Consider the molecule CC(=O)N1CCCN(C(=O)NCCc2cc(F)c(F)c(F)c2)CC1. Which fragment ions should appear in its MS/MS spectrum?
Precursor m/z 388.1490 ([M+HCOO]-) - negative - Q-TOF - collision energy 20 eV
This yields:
strong (>30%): 141.103 [C7H13N2O-] 342.144 [C16H19F3N3O2-]
medium (5-30%): 145.026 [C7H4F3-]
